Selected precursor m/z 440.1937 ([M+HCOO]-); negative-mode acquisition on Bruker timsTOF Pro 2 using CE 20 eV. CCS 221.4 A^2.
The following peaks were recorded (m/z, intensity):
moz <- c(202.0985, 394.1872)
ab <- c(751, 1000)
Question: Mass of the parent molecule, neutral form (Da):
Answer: 395.1957
Question: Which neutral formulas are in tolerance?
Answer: C21H25N5O3 (-0.6 ppm), C13H29F4N5O2S (-5.9 ppm), C21H30FNO3S (+6.2 ppm), C11H23F6N9 (-6.5 ppm), C12H30N9O2PS (-6.5 ppm); 65 CHNOPSFCl formulas within 10 ppm
Question: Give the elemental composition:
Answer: C21H25N5O3
Question: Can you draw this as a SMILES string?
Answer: CCCOc1ccc(CNC(=O)N2CCN(c3nc4ccccc4o3)CC2)cn1
